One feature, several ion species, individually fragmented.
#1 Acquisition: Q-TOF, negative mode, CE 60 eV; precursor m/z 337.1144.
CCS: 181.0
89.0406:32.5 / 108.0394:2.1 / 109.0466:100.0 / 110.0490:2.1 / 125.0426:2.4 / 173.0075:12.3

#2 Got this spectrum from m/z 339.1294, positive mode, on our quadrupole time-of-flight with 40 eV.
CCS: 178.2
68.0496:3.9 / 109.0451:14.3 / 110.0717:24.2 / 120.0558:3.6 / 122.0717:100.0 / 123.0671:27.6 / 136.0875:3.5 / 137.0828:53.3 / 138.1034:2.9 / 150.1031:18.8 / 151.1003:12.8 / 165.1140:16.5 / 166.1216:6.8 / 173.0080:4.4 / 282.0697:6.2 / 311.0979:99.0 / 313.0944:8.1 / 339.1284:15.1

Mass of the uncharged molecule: 338.1217 from 337.1144 as [M-H]-, 338.1221 from 339.1294 as [M+H]+.
FORMULA: C15H19FN4O2S
FRAGMENTS: from the [M+H]+ precursor, 311.0979 C13H16FN4O2S+; 165.1140 C8H13N4+; 150.1031 C8H12N3+; 122.0717 C6H8N3+; 110.0717 C5H8N3+
SMILES: Cc1c(F)cccc1S(=O)(=O)NCc1nnc(C2CCC2)n1C
NAME: N-[(5-cyclobutyl-4-methyl-4H-1,2,4-triazol-3-yl)methyl]-3-fluoro-2-methylbenzene-1-sulfonamide
